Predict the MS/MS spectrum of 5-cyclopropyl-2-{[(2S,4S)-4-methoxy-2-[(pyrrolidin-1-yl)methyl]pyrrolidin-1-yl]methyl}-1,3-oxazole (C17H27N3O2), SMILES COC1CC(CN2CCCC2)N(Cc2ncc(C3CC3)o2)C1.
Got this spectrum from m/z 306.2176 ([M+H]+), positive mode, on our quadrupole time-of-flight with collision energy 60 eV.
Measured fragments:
122.0606 : 100.0, 67.0550 : 66.3, 82.0658 : 55.4, 98.0607 : 53.0, 128.1074 : 46.9, 94.0659 : 35.7, 84.0816 : 34.3, 96.0815 : 32.6,
65.0393 : 17.7, 98.0966 : 15.5, 80.0502 : 11.4, 81.0578 : 11.4, 69.0345 : 10.3, 114.0921 : 10.0, 126.0917 : 8.4, 82.0424 : 8.1
CCS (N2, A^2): 174.7
